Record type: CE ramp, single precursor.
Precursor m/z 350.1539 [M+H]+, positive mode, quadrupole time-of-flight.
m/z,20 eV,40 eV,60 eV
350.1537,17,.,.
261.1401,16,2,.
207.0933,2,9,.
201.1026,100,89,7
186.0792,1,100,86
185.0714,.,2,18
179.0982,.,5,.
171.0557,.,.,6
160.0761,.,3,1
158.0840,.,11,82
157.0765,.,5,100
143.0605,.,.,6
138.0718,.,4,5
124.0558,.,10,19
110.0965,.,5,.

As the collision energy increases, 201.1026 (C12H13N2O+) gives way to 157.0765 (C10H9N2+) as the dominant ion.
Peak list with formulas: 201.1026 C12H13N2O+; 186.0792 C11H10N2O+; 185.0714 C11H9N2O+; 158.0840 C10H10N2+; 157.0765 C10H9N2+
Formula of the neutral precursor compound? C17H23N3O3S
Inferred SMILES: n1ccn(C)c1C(NS(=O)(=O)CCCC=C)c1cccc(OC)c1
